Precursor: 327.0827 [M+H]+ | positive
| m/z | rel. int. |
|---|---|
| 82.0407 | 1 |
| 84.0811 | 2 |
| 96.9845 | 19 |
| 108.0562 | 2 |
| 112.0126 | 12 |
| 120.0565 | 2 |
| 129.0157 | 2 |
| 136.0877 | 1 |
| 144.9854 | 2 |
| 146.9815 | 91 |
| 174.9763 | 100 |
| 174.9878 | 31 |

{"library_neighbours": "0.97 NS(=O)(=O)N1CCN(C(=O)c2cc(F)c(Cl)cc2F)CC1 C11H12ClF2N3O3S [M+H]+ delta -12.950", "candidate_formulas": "C13H14N2O8 (+1.3 ppm), C14H13ClF2N4O (+2.5 ppm), C13H17ClF2O5 (+6.6 ppm), C12H15N4O5P (-7.9 ppm); 85 CHNOPSFCl formulas within 10 ppm", "formula": "C14H13ClF2N4O", "fragments": "174.9763 C7H2ClF2O+, 146.9815 C6H2ClF2+, 112.0126 C6H2F2+", "groups": "amide, benzene ring, piperidine, aryl fluoride, aryl chloride", "smiles": "c1cc(F)c(Cl)c(F)c1C(=O)N1CCCCC1c1nc[nH]n1", "instrument": "Bruker timsTOF Pro 2", "collision_energy": "60 eV", "ccs": "170.6"}
